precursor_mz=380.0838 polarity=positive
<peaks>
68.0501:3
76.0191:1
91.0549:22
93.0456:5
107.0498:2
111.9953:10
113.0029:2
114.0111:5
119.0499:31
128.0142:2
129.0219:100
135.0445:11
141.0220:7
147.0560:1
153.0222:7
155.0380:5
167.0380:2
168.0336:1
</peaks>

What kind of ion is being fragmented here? [M+H]+. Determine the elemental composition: C17H18ClN3O3S. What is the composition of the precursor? C17H19ClN3O3S+. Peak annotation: 141.0220 C6H6ClN2+, 129.0219 C5H6ClN2+, 119.0499 C8H7O+, 111.9953 C5H3ClN+, 91.0549 C7H7+. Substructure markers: 91.0549 = benzyl/tropylium. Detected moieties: sulfonamide, benzene ring, pyridine, piperazine, aryl chloride. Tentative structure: O=S(=O)(c1ccc2c(c1)CCO2)N1CCN(c2ncccc2Cl)CC1. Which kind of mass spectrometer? Bruker timsTOF Pro 2. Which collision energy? 60 eV. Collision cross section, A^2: 183.9.
